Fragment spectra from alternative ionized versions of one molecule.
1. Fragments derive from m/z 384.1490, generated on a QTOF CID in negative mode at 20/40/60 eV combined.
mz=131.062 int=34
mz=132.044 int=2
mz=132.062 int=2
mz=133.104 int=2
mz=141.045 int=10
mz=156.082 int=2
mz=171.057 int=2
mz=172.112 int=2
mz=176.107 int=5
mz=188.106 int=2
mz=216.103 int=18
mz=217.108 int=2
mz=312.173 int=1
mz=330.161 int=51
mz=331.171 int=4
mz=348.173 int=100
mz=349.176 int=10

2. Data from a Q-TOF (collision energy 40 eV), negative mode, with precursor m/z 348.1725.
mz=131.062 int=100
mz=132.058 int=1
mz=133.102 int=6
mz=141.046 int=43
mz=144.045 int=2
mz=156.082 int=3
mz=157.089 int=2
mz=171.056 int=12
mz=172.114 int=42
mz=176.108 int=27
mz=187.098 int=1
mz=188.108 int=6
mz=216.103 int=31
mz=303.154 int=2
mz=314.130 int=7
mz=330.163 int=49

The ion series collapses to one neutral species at 349.1796 from 384.1490 as [M+Cl]-, 349.1798 from 348.1725 as [M-H]-.
{"formula": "C21H23N3O2", "fragments": "from the [M+Cl]- precursor, 348.173 C21H22N3O2-, 330.161 C21H20N3O-, 216.103 C13H14NO2-, 141.045 C9H5N2-, 131.062 C8H7N2-", "smiles": "CC(C)(C)c1ccc(C(=O)NCC(=O)Nc2ccccc2CC#N)cc1"}
